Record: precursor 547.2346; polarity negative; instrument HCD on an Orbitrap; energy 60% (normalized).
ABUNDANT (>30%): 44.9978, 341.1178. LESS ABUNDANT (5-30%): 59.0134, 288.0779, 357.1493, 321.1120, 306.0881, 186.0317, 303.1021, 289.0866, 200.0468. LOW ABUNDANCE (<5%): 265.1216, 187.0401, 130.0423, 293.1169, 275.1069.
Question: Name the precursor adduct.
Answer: [M+HCOO]-
Question: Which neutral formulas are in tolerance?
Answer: C28H35FO7 (-0.6 ppm), C21H35FN6O5S (-1.9 ppm), C26H35ClN4O4 (+3.4 ppm), C24H37ClF2N4OS (+3.8 ppm), C23H37F2N4O2PS (+4.2 ppm); 129 CHNOPSFCl formulas within 5 ppm
Question: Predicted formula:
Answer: C28H35FO7
Question: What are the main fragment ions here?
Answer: 130.0423 C9H6O-; 59.0134 C2H3O2-; 44.9978 CHO2-
Question: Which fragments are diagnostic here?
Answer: 59.0134 = acetate or sugar cross-ring ion
Question: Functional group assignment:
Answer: ester; ketone; alcohol; steroid-type tetracycle
Question: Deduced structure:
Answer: CC(=O)OCC(=O)C12OC3(CCCC3)OC1CC1C3CCC4=CC(=O)C=CC4(C)C3(F)C(O)CC12C
Question: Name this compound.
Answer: amcinonide
